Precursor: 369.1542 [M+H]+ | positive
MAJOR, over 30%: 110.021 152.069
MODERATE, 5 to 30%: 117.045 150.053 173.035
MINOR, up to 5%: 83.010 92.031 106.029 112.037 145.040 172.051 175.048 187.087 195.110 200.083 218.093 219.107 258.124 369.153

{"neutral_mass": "368.1460", "formula": "C17H19F3N4O2", "precursor_ion": "C17H20F3N4O2+", "groups": "amide; tertiary amine; pyridine; pyrrolidine; trifluoromethyl", "smiles": "CCN(C(=O)c1coc(-c2cccnc2)n1)C1CCN(CC(F)(F)F)C1", "instrument": "Bruker timsTOF Pro 2", "collision_energy": "40 eV", "ccs": "183.8"}
